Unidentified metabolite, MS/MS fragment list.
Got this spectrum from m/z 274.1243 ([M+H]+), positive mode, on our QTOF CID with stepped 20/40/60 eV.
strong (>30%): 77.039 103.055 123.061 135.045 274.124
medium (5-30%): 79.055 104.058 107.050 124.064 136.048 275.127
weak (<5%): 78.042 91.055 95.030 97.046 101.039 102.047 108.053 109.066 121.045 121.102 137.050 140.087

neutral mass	273.1165
fragments	135.045 C8H7O2+; 123.061 C8H8F+; 77.039 C6H5+
formula	C16H16FNO2
groups	amide; phenol; benzene ring; aryl fluoride
smiles	c1c(C)ccc(O)c1C(=O)NCCc1ccc(F)cc1
name	N-[2-(4-fluorophenyl)ethyl]-2-hydroxy-5-methylbenzamide
